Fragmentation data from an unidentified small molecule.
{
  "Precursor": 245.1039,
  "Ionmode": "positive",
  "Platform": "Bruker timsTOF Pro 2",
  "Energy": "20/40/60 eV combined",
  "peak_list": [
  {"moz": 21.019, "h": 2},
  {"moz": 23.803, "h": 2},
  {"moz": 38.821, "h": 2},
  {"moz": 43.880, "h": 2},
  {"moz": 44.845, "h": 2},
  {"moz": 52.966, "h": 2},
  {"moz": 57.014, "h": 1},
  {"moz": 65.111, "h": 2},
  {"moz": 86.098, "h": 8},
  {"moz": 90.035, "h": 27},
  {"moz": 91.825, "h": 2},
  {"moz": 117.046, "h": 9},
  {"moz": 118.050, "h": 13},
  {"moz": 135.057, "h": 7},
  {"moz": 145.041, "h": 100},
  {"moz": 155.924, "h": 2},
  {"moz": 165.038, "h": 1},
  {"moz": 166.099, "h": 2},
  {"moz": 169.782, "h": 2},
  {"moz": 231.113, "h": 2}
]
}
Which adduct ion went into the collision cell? [M+H-H2O]+
Mass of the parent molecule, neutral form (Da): 262.1066
Top-ranked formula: C12H14N4O3
Which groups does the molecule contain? amide; alcohol; benzene ring; pyrazole
Structure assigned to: N-(2-hydroxyethyl)-2-[(1H-indazol-5-yl)formamido]acetamide
Molecular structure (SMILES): c12cn[nH]c1ccc(C(=O)NCC(=O)NCCO)c2
